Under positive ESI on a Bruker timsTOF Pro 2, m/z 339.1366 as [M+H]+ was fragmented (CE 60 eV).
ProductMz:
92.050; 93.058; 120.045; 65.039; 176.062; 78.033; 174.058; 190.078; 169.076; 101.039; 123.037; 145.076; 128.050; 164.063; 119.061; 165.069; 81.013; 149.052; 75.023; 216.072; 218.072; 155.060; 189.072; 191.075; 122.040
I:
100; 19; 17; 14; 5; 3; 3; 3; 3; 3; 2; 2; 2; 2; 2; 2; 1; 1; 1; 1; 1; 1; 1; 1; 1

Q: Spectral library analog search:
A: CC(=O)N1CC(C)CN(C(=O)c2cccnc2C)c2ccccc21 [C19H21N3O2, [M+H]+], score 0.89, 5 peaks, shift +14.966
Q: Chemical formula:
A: C17H15FN6O
Q: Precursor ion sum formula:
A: C17H16FN6O+
Q: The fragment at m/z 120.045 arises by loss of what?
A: C10H10FN5
Q: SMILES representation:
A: c1(C2CC2)nnnn1-c1ccc(F)c(NC(=O)c2ccc(C)nc2)c1
Q: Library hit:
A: N-[5-(5-cyclopropyl-1H-1,2,3,4-tetrazol-1-yl)-2-fluorophenyl]-6-methylpyridine-3-carboxamide
